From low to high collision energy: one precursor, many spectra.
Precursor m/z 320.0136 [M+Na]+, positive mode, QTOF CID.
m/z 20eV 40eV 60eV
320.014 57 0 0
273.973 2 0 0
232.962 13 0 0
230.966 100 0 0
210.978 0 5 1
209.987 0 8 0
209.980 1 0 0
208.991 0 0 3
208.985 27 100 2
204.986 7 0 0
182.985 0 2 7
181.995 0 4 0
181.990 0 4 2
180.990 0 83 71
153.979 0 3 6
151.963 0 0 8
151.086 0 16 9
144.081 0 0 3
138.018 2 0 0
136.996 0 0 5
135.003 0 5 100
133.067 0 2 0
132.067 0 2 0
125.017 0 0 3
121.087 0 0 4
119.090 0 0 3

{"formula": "C11H11N3O3S2", "smiles": "CCOC(=O)NC(=O)CSc1ncnc2ccsc12", "name": "ethyl N-(2-{thieno[3,2-d]pyrimidin-4-ylsulfanyl}acetyl)carbamate"}
